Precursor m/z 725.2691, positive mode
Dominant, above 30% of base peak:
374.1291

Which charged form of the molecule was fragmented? [2M+Na]+
What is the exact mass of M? 351.1394
From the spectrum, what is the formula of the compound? C17H19F2N3O3
Which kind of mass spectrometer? Bruker timsTOF Pro 2
Collision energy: 20 eV
Collision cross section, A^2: 254.3
